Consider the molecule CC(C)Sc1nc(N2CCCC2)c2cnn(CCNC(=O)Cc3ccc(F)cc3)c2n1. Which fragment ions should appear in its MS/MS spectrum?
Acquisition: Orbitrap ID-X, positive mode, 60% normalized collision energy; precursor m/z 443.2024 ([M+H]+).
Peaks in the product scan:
strong (>30%): 222.080
medium (5-30%): 180.082 248.096 109.044 265.122 72.080 206.103
weak (<5%): 194.049 151.007
